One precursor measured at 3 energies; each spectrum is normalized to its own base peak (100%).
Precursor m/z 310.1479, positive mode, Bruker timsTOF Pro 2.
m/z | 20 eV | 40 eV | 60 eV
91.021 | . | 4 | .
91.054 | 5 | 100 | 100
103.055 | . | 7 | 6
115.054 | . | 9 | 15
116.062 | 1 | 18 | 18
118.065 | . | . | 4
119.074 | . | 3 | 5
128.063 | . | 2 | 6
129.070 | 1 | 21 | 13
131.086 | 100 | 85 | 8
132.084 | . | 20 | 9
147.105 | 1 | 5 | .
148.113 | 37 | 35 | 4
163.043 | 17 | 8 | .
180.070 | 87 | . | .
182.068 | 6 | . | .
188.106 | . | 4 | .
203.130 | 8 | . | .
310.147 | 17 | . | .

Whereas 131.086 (C10H11+) is the most intense fragment under gentle conditions, 91.054 (C7H7+) prevails under harsh ones.
adduct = [M+H]+
fragments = 180.070 C6H14NO3S+, 163.043 C6H11O3S+, 148.113 C10H14N+, 131.086 C10H11+, 129.070 C10H9+, 116.062 C9H8+, 115.054 C9H7+, 91.054 C7H7+
formula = C16H23NO3S
smiles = CCCS(=O)(=O)C(C)C(=O)NCC1(c2ccccc2)CC1
name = N-[(1-phenylcyclopropyl)methyl]-2-(propane-1-sulfonyl)propanamide
